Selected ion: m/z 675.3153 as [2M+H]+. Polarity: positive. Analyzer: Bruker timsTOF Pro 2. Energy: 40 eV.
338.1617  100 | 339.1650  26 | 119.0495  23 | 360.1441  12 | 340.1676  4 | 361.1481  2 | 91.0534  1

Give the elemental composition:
C18H19N5O2
Moieties:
amide; benzene ring; piperidine; imidazole
Structure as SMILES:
Cc1ccc(C(=O)N2CCCC(c3nc(-c4ncc[nH]4)no3)C2)cc1
